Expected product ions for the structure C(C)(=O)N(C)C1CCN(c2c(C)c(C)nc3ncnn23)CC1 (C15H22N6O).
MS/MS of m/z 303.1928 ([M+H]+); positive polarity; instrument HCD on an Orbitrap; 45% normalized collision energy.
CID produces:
70.0652 <56> C4H8N+
112.0758 <33> C6H10NO+
140.1073 <94> C8H14NO+
176.0939 <100> C8H10N5+
230.1400 <25> C12H16N5+
